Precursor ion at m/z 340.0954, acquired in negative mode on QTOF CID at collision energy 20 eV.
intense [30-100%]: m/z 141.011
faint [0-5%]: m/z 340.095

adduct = [M-H]-
candidate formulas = C16H20ClNO5 (-0.9 ppm), C17H15F4NO2 (-3.6 ppm), C9H17ClF5N5O (-4.4 ppm); 76 CHNOPSFCl formulas within 10 ppm
formula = C16H20ClNO5
smiles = Cc1c(Cl)cccc1OCC(=O)N(CC(=O)O)C1CCOCC1
